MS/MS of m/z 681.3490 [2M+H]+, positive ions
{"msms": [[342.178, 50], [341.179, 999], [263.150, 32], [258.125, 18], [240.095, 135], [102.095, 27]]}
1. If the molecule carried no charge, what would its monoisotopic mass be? 340.1711
2. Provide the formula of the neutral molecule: C16H22F2N4O2
3. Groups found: amide; alcohol; piperidine; pyrazole
4. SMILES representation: O=C(c1cnn2c1NC(C1CC1)CC2C(F)F)N1CCCC(O)C1
5. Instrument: Bruker timsTOF Pro 2
6. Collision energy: 20/40/60 eV combined
7. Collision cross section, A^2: 240.8
